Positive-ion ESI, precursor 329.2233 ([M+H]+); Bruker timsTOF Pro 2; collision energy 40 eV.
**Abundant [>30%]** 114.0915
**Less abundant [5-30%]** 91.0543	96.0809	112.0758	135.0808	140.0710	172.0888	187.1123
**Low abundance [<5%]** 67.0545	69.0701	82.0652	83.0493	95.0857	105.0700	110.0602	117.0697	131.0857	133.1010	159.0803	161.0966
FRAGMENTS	187.1123 C13H15O+; 172.0888 C12H12O+; 140.0710 C7H10NO2+; 114.0915 C6H12NO+; 112.0758 C6H10NO+; 105.0700 C8H9+; 96.0809 C6H10N+; 91.0543 C7H7+
DIAGNOSTIC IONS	91.0543 = benzyl/tropylium
FORMULA	C20H28N2O2
GROUPS	urea; benzene ring; pyrrolidine
SMILES	C1CCCC(CNC(=O)N2CC3COCC3C2)C1c1ccccc1
